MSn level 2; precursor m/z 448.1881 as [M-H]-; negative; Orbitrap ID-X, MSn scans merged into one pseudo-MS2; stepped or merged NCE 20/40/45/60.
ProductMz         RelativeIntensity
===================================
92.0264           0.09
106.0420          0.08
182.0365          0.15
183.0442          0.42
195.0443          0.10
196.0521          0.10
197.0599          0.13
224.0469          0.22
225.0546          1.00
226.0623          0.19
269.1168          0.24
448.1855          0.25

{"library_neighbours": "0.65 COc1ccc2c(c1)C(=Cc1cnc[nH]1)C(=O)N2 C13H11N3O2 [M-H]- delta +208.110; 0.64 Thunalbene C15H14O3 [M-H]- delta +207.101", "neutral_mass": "449.1951", "candidate_formulas": "C25H27N3O5 (+0.7 ppm), C16H36ClN3O7S (-1.9 ppm), C18H29F6N3OS (+4.1 ppm); 83 CHNOPSFCl formulas within 5 ppm", "formula": "C25H27N3O5", "smiles": "CCCOc1ccc(C(O)=C2C(=O)C(=O)N(CCCn3ccnc3)C2c2ccc(C)o2)cc1"}
